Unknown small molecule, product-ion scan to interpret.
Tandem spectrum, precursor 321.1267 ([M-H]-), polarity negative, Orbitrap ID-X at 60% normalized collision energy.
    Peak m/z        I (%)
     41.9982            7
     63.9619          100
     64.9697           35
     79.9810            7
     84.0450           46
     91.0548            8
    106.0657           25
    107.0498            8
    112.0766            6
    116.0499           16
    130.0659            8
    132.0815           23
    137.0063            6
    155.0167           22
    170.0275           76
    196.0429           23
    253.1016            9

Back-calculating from [M-H]-, 321.1267 + 1.0073 yields a neutral mass of 322.1340 Da.
Exam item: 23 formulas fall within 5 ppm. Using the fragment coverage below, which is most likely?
C10H23N6O2PS -0.3 ppm, 100%
C9H19FN8O2S +1.3 ppm, 100%
C16H22N2O3S -3.5 ppm, 100%
Result: C16H22N2O3S (-3.5 ppm, RDBE 7). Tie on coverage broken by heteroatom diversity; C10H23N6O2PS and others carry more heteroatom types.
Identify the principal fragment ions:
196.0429 C9H10NO2S-, loss of C7H11NO
170.0275 C7H8NO2S-, loss of C9H13NO
132.0815 C9H10N-, loss of C7H11NO3S
106.0657 C7H8N-, loss of C9H13NO3S
84.0450 C4H6NO-, loss of C12H15NO2S
64.9697 HO2S-, loss of C16H20N2O
63.9619 O2S-, loss of C16H21N2O
Structural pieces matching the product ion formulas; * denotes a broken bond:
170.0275 *NS(=O)(=O)c1ccccc1C
84.0450 *N(*)C(=O)C1CC1
The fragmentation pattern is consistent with C(=O)(C1CC1)N1CCC(NS(=O)(=O)c2ccccc2C)CC1, formula C16H22N2O3S.
